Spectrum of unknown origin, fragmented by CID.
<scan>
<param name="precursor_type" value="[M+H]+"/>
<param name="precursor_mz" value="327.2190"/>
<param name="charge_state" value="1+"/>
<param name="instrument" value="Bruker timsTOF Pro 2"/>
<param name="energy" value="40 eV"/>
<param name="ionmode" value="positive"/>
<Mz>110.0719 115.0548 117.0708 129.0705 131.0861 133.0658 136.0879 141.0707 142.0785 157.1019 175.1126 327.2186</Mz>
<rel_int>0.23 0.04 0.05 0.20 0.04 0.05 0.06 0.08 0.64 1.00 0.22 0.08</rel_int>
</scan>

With [M+H]+ as the ion type, we get M = 327.2190 - 1.0073 = 326.2117.
My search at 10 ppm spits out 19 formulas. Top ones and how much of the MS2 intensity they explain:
C16H27FN4O2 -0.2 ppm, 50%
C19H26N4O +3.3 ppm, 100%
C9H24F2N10O +4.5 ppm, 59%
C12H23FN10 +8.0 ppm, 87%
Fragment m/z 175.1126 (C12H15O+) is derivable from C19H26N4O only; C12H23FN10 lacks the atoms for it.
With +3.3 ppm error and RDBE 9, C19H26N4O fits the fragments better than the alternatives.
With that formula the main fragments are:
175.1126 C12H15O+, loss of C7H12N4
157.1019 C12H13+, loss of C7H14N4O
142.0785 C11H10+, loss of C8H17N4O
141.0707 C11H9+, loss of C8H18N4O
136.0879 C7H10N3+, loss of C12H17NO
133.0658 C9H9O+, loss of C10H18N4
129.0705 C10H9+, loss of C9H18N4O
117.0708 C9H9+, loss of C10H18N4O
110.0719 C5H8N3+, loss of C14H19NO
Taken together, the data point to CCC(C)(C)c1ccccc1C(=O)NC(C)c1nnc2n1CCC2 (C19H26N4O).
Without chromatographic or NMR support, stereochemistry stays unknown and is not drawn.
